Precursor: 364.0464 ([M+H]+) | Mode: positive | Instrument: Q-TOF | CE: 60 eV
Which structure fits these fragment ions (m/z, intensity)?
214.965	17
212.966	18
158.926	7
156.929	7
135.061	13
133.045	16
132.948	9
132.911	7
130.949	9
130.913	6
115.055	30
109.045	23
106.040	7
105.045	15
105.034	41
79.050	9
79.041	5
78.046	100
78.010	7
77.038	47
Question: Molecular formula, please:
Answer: C16H15BrFN3O
Question: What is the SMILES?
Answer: O=C(NC1CC1c1cccc(F)c1)c1[nH]nc(C2CC2)c1Br
Question: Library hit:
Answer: 4-bromo-3-cyclopropyl-N-[2-(3-fluorophenyl)cyclopropyl]-1H-pyrazole-5-carboxamide
